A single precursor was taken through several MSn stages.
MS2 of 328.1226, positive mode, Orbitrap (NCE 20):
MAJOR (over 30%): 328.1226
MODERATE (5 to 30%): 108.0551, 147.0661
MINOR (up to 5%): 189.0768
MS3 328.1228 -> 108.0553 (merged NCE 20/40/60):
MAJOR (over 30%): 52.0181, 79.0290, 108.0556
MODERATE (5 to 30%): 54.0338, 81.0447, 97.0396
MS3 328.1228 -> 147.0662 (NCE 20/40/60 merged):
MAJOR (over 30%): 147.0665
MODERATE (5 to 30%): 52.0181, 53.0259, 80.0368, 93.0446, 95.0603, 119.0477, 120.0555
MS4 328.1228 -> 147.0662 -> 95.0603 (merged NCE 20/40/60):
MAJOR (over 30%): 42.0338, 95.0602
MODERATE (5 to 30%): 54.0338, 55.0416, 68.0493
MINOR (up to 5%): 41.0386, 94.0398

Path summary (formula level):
C16H18N5OS+ -(C9H11NOS)-> C7H7N4+ -(C2N2)-> C5H7N2+
Ionized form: [M+H]+. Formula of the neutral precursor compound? C16H17N5OS. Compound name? 3-({IMIDAZO[1,2-A]PYRAZIN-3-YL}AMINO)-N-[4-(METHYLSULFANYL)PHENYL]PROPANAMIDE. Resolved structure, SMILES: CSc1ccc(NC(=O)CCNc2cnc3cnccn23)cc1.
